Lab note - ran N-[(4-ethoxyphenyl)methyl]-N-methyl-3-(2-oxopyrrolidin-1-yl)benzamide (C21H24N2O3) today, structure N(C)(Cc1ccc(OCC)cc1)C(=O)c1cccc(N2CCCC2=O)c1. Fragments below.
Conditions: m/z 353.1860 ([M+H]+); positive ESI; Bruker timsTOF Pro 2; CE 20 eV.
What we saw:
"107.0494","13" C7H7O+
"135.0811","100" C9H11O+
"188.0713","12" C11H10NO2+
"231.1136","11" C13H15N2O2+
"353.1859","4" C21H25N2O3+
CCS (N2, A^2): 192.0
